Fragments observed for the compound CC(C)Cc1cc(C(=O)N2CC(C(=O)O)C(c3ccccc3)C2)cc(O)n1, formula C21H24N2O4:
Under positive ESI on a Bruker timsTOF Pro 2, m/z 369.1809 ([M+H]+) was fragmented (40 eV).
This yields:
BIG PEAKS (over 30%): 94.0288 [C5H4NO+] 178.0869 [C10H12NO2+] 369.1815 [C21H25N2O4+] | MID-SIZE PEAKS (5 to 30%): 105.0695 [C8H9+] 107.0856 [C8H11+] 108.0444 [C6H6NO+] 109.0516 122.0968 [C8H12N+] 136.0397 [C7H6NO2+] 144.0809 [C10H10N+] 145.0648 [C10H9O+] 150.0917 [C9H12NO+] 152.1078 [C9H14NO+] 190.0862 [C11H12NO2+] 196.0978 297.1601 [C18H21N2O2+] 351.1712 [C21H23N2O3+]
